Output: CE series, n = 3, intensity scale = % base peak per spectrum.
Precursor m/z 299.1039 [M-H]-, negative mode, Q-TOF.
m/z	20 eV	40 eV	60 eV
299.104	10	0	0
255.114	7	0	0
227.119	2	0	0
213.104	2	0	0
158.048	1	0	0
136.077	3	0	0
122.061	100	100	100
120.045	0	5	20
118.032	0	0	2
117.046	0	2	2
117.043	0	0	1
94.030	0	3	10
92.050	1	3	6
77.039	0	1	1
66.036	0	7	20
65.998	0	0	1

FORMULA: C16H16N2O4
SMILES: O=C(O)CN(C(=O)c1noc2c1CCCC2)c1ccccc1
